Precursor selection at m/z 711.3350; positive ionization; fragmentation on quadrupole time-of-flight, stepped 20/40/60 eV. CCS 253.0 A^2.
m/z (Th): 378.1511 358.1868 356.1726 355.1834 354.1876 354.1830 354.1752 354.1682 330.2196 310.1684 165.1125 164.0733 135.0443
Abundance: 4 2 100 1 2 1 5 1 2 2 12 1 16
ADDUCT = [2M+H]+
FORMULA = C18H21N5O3
FRAGMENTS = 356.1726 C18H22N5O3+, 135.0443 C8H7O2+
SMILES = COc1cccc(C(=O)NCC(=O)N2CCn3c(nnc3C3CC3)C2)c1
